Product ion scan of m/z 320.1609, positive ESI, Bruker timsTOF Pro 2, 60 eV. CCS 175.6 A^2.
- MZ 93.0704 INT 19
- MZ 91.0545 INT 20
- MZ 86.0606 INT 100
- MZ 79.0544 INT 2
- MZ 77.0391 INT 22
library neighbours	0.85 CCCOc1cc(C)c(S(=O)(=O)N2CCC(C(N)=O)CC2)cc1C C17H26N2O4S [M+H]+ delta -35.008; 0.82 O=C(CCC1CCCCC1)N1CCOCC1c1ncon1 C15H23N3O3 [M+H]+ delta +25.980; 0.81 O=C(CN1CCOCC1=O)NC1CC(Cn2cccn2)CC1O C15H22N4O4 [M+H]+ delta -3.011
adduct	[M+H]+
candidate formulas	C16H21N3O4 (+1.3 ppm), C9H18F5N7 (-2.4 ppm), C14H26FN3S2 (-5.0 ppm); 30 CHNOPSFCl formulas within 10 ppm
formula	C16H21N3O4
fragments	93.0704 C7H9+, 91.0545 C7H7+, 86.0606 C4H8NO+, 77.0391 C6H5+
smiles	COCc1nc(C2COCCN2C(=O)C2CC3C=CC2C3)no1
